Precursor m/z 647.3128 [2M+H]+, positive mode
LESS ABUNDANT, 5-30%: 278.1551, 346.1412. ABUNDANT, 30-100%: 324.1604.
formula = C20H21NO3
precursor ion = C40H43N2O6+
fragments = 324.1604 C20H22NO3+, 278.1551 C19H20NO+
groups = carboxylic acid; amide; benzene ring
smiles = CC(C(=O)O)c1cccc(NC(=O)Cc2ccc3c(c2)CCC3)c1
name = 2-{3-[2-(2,3-dihydro-1H-inden-5-yl)acetamido]phenyl}propanoic acid
instrument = Bruker timsTOF Pro 2
collision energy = 20 eV
ccs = 255.2
